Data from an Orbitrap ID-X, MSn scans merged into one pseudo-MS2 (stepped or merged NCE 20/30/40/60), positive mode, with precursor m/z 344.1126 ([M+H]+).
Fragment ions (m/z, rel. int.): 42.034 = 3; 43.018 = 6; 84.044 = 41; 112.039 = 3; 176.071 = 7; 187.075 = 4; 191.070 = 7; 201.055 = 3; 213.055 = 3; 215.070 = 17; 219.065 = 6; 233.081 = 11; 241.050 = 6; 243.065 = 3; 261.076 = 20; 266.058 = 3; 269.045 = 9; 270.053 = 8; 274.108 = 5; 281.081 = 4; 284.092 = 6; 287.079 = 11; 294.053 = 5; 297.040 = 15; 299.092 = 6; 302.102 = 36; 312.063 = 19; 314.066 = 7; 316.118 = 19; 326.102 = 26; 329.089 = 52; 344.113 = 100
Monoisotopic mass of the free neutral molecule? 343.1056. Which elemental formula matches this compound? C18H17NO6. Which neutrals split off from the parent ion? CH3 (a methyl radical) to 329.089; H2O (water) to 326.102. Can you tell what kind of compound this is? Benzene and substituted derivatives. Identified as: Usenamine A. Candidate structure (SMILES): CC(=O)c1c(O)c(C)c(O)c2c1OC1=CC(=O)C(=C(C)N)C(=O)C12C. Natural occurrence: Dolichousnea longissima.
